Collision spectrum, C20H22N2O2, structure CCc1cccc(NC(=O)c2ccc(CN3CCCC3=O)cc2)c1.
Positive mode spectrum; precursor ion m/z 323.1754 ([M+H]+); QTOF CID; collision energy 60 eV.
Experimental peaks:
Intense (>30%): m/z 118.0416 / 91.0544 / 90.0466 / 89.0389
Moderate (5-30%): m/z 210.1282 / 202.0869 / 195.1037 / 194.0959 / 180.0811 / 174.0920 / 132.0810 / 128.0497 / 119.0490 / 105.0338 / 98.0604 / 77.0386
Collision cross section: 190.1
